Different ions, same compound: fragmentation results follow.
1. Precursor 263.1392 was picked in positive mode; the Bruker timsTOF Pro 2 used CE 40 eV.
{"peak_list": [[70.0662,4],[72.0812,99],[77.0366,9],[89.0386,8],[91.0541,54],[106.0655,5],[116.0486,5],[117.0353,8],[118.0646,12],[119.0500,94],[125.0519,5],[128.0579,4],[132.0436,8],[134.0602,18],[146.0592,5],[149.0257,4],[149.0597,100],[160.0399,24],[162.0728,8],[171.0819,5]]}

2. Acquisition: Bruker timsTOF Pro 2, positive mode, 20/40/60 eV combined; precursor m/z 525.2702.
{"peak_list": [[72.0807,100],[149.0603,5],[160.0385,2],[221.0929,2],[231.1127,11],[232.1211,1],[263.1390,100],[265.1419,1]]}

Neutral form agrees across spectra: 262.1319 from 263.1392 as [M+H]+, 262.1315 from 525.2702 as [2M+H]+.
Q: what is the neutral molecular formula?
C14H18N2O3
Annotate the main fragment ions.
from the [M+H]+ precursor, 160.0399 C9H6NO2+, 149.0597 C9H9O2+, 119.0500 C8H7O+, 91.0541 C7H7+, 72.0812 C4H10N+
Can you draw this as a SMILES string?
COC(=O)c1cccc(CNC(=O)NC2CC2C)c1
